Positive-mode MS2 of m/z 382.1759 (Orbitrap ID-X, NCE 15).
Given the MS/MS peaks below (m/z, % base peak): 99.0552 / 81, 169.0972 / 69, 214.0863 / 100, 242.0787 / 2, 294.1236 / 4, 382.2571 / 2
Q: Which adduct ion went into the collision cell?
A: [M+H]+
Q: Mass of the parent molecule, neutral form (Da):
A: 381.1689
Q: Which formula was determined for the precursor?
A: C21H24N3O4+
Q: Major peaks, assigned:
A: 214.0863 C13H12NO2+; 169.0972 C8H13N2O2+; 99.0552 C4H7N2O+
Q: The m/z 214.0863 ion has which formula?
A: C13H12NO2+
Q: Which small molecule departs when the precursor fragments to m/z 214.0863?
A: C8H12N2O2
Q: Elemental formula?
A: C21H23N3O4
Q: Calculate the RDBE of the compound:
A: 12
Q: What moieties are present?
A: amide, methoxy, benzene ring, furan
Q: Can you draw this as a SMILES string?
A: COc1cc2c(cc1NC(=O)CC(C)=NNC(=O)C(C)C)oc1ccccc12
